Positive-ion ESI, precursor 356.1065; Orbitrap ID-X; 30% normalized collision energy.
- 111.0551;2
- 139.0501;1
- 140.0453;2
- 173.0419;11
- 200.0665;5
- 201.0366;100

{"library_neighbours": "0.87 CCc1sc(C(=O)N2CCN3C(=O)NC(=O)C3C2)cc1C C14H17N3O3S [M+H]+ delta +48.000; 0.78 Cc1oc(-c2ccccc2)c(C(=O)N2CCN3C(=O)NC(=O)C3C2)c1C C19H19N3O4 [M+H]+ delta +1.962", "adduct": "[M+H]+", "formula": "C18H17N3O3S", "smiles": "N1C(=O)C2CN(C(=O)c3sccc3-c3ccc(C)cc3)CCN2C1=O"}
